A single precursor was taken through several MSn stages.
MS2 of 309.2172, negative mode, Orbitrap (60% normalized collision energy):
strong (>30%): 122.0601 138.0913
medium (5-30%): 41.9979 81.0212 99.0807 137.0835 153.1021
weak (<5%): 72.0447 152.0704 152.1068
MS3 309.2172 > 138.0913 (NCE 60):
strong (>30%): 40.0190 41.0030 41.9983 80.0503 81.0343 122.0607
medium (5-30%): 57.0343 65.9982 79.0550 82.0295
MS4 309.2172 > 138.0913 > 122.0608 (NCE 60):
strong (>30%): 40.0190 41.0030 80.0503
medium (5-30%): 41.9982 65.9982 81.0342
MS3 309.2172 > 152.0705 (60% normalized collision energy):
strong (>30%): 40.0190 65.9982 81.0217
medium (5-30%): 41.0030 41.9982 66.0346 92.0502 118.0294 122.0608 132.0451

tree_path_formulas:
C17H29N2O3- -(C9H19NO)-> C8H10NO2-
Which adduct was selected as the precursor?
[M-H]-
Neutral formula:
C17H30N2O3
Q: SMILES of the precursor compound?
CCCCCC(O)CCC(=O)NNC1=CC(=O)CC(C)(C)C1
Compound:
N'-(5,5-dimethyl-3-oxocyclohex-1-en-1-yl)-4-hydroxynonanehydrazide
